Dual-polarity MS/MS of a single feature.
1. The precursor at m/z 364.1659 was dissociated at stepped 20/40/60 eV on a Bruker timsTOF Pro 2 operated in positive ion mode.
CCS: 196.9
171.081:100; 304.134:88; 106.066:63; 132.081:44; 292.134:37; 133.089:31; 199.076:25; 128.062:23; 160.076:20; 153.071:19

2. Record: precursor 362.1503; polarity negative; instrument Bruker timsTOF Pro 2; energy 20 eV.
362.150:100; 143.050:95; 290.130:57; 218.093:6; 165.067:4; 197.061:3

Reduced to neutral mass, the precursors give 363.1586 from 364.1659 as [M+H]+, 363.1576 from 362.1503 as [M-H]-.
FORMULA	C21H21N3O3
FRAGMENTS	from the [M-H]- precursor, 218.093 C11H12N3O2-; 143.050 C10H7O-
SMILES	CC(Oc1cccc2ccccc12)C(=O)Nc1ccc(CNC(N)=O)cc1
NAME	N-{4-[(carbamoylamino)methyl]phenyl}-2-(naphthalen-1-yloxy)propanamide
